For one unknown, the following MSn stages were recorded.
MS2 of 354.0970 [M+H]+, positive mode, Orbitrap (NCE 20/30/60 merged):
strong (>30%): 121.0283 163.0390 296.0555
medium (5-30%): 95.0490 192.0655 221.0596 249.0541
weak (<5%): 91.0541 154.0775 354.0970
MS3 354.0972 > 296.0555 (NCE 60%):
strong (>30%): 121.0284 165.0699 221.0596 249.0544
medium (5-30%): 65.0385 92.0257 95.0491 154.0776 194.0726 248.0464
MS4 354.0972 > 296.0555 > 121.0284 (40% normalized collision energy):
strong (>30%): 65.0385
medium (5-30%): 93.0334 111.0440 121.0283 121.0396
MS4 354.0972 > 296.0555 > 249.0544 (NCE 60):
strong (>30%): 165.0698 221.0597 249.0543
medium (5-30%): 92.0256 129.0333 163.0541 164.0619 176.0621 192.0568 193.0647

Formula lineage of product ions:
C19H16NO6+ -(C3H6O)-> C16H10NO5+ -(C9H5NO3)-> C7H5O2+
C19H16NO6+ -(C3H6O)-> C16H10NO5+ -(HNO2)-> C16H9O3+
FORMULA: C19H15NO6
CLASS: Coumarins and derivatives / Hydroxycoumarins
SMILES: CC(=O)CC(c1ccc([N+](=O)[O-])cc1)c1c(O)c2ccccc2oc1=O
NAME: Acenocoumarol
